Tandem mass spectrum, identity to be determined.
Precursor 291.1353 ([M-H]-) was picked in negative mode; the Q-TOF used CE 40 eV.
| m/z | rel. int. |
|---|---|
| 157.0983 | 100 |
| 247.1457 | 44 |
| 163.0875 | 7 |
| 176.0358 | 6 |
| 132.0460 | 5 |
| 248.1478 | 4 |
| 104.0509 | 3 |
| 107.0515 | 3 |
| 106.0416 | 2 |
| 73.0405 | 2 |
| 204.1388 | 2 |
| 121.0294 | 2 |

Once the [M-H]- adduct is accounted for, M = 291.1353 + 1.0073 = 292.1426 Da.
Candidates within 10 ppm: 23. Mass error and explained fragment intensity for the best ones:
C15H20N2O4 +0.9 ppm, 96%
C8H20N8O2S -1.4 ppm, 94%
C9H21N6O3P +4.5 ppm, 92%
C8H17FN8O3 +6.2 ppm, 95%
Tied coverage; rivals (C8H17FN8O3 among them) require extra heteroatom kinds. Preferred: C15H20N2O4, +0.9 ppm, RDBE 7.
Formulas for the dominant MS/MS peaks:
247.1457 C14H19N2O2-, loss of carbon dioxide (CO2)
176.0358 C9H6NO3-, loss of C6H13NO
163.0875 C9H11N2O-, loss of C6H8O3
157.0983 C7H13N2O2-, loss of C8H6O2
132.0460 C8H6NO-, loss of C7H13NO3
107.0515 C7H7O-, loss of C8H12N2O3
104.0509 C7H6N-, loss of C8H13NO4
Annotated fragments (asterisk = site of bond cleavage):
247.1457 *c1ccc(CNC(=O)N(C)C2CCOCC2)cc1
176.0358 *C(=O)NCc1ccc(C(=O)O)cc1
163.0875 *c1ccc(CNC(=O)N(*)C)cc1
157.0983 *NC(=O)N(C)C1CCOCC1
On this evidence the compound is 4-({[methyl(oxan-4-yl)carbamoyl]amino}methyl)benzoic acid (C15H20N2O4), SMILES CN(C(=O)NCc1ccc(C(=O)O)cc1)C1CCOCC1.
